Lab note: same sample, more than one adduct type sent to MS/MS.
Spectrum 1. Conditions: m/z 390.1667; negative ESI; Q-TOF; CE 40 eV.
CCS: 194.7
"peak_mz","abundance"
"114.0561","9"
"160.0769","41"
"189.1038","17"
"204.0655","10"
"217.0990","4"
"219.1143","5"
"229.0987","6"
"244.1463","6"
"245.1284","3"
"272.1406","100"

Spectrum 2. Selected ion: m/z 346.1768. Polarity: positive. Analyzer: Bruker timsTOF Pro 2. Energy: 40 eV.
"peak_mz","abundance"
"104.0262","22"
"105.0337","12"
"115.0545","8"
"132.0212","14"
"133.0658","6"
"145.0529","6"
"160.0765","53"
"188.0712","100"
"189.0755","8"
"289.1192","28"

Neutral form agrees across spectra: 345.1685 from 390.1667 as [M+HCOO]-, 345.1695 from 346.1768 as [M+H]+.
- Neutral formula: C18H23N3O4
- Label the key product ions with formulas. from the [M+H]+ precursor, 289.1192 C15H17N2O4+, 188.0712 C11H10NO2+, 160.0765 C10H10NO+, 145.0529 C9H7NO+, 105.0337 C7H5O+
- Enter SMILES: CC(O)C(=O)N1CCN(C(=O)c2ccc(C(=O)NC3CC3)cc2)CC1
